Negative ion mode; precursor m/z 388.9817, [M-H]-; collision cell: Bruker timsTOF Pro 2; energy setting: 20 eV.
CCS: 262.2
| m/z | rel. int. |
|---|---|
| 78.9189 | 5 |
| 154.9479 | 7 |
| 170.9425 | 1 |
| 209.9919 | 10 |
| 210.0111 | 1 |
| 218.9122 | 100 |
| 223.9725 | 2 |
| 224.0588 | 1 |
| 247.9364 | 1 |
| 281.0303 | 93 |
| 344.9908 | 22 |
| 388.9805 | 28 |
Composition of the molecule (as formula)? C13H15BrN2O5S
Common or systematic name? 3-bromo-5-{[(cyclopropylcarbamoyl)methyl](methyl)sulfamoyl}benzoic acid
Inferred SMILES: CN(CC(=O)NC1CC1)S(=O)(=O)c1cc(Br)cc(C(=O)O)c1
